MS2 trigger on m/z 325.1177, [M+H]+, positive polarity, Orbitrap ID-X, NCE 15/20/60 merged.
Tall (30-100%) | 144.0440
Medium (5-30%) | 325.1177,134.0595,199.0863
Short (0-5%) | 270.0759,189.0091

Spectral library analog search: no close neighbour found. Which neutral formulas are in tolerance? C15H20ClF3O2 (+0.1 ppm), C18H16N2O4 (-1.8 ppm), C13H16F4N2O3 (+2.2 ppm), C11H21FN4O2S2 (+4.4 ppm), C13H19F3N2O2S (-4.7 ppm); 32 CHNOPSFCl formulas within 5 ppm. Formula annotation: C18H16N2O4. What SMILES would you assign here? Cc1cc(OC2CN(C(=O)c3ccc4[nH]ccc4c3)C2)cc(=O)o1.
